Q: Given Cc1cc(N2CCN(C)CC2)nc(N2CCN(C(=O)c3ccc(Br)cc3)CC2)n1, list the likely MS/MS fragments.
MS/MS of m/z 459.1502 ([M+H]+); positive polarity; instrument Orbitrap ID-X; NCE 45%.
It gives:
# BIG PEAKS (above 30% of base peak)
182.9441
# MID-SIZE PEAKS (5-30%)
402.0940; 177.1135; 252.0022; 234.1717; 84.0804; 225.9865; 459.1523; 70.0648; 275.1987; 58.0648
# SMALL PEAKS (below 5%)
152.0815; 218.1402; 251.0185
